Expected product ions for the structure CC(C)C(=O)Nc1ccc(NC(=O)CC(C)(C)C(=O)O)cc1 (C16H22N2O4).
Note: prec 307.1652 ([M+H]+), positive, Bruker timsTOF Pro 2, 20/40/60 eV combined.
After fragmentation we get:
{"mz_array": [107.0611, 289.1552, 261.1595, 179.1185, 205.0978, 219.1492, 177.1030, 135.0557, 109.0771, 80.0502, 307.1639, 92.0500],
 "intensity_array": [100, 64, 55, 44, 32, 11, 11, 7, 6, 4, 4, 2],
 "ion": ["C6H7N2+", "C16H21N2O3+", "C15H21N2O2+", "C10H15N2O+", "C11H13N2O2+", "C13H19N2O+", "C10H13N2O+", "C7H7N2O+", "C6H9N2+", "C5H6N+", "C16H23N2O4+", "C6H6N+"]}
Ion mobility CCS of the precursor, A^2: 183.6
